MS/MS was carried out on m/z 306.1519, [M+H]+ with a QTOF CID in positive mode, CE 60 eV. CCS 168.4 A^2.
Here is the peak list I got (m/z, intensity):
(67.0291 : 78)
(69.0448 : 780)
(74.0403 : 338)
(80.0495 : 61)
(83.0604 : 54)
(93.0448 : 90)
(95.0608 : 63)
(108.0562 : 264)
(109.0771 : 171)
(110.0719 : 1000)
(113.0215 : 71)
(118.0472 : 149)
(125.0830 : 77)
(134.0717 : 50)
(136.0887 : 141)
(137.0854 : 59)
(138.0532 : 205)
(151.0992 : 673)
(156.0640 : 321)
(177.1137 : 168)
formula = C12H18F3N5O
smiles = Cc1nnc(N2CCN(CC(O)C(F)(F)F)CC2)nc1C
name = 3-[4-(5,6-dimethyl-1,2,4-triazin-3-yl)piperazin-1-yl]-1,1,1-trifluoropropan-2-ol
